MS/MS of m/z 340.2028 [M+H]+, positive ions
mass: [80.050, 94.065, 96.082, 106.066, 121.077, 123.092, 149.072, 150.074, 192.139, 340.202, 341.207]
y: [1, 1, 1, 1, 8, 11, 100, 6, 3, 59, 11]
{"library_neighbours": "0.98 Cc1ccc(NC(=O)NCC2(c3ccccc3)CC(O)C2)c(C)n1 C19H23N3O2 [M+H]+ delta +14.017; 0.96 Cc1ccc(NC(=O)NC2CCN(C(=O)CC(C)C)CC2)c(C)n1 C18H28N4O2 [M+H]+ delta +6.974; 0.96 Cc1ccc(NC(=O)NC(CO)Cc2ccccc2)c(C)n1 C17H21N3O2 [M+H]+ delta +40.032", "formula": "C20H25N3O2", "fragments": "149.072 C8H9N2O+; 123.092 C7H11N2+; 121.077 C7H9N2+", "smiles": "Cc1nc(C)ccc1NC(=O)NCC1CCCOC1c1ccccc1", "name": "3-(2,6-dimethylpyridin-3-yl)-1-[(2-phenyloxan-3-yl)methyl]urea", "instrument": "Bruker timsTOF Pro 2", "collision_energy": "20/40/60 eV combined", "ccs": "184.1"}
